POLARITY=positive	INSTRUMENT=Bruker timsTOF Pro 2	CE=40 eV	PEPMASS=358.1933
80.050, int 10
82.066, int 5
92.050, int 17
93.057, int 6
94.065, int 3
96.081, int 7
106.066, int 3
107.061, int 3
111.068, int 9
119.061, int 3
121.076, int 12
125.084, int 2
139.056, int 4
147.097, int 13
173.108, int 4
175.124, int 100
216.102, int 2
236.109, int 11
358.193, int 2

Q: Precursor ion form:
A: [M+H]+
Q: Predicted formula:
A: C20H24FN3O2
Q: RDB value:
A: 10
Q: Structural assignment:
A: c1(F)ccc(C)cc1OCC(=O)NC1CCN(Cc2ccncc2)CC1
